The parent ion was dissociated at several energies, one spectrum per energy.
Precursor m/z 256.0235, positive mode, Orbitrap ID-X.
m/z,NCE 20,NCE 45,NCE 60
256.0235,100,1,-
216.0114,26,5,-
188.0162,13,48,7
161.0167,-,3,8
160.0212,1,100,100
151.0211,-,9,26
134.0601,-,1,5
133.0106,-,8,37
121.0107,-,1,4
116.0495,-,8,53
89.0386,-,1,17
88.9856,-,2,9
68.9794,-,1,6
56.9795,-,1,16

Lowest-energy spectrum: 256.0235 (C11H8F2NO2S+) on top. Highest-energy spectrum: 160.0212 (C9H6NS+) on top.
1. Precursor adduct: [M+H]+
2. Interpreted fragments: 216.0114 C11H6NO2S+; 188.0162 C10H6NOS+; 160.0212 C9H6NS+
3. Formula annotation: C11H7F2NO2S
4. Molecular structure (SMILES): O=C(O)c1sc(-c2ccccc2)nc1C(F)F
